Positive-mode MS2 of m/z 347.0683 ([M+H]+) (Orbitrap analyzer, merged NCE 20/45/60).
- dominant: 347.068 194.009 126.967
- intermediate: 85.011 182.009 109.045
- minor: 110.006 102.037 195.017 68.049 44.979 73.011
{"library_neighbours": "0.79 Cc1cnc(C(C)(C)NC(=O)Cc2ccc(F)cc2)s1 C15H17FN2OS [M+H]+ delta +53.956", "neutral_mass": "346.0610", "candidate_formulas": "C17H15FN2OS2 (+0.1 ppm), C18H11N4O2P (-2.7 ppm), C19H16ClFOS (+4.6 ppm); 62 CHNOPSFCl formulas within 5 ppm", "formula": "C17H15FN2OS2", "fragments": "194.009 C9H8NS2+, 182.009 C8H8NS2+, 85.011 C4H5S+", "smiles": "Cc1nc(-c2cccs2)sc1CNC(=O)Cc1ccccc1F"}
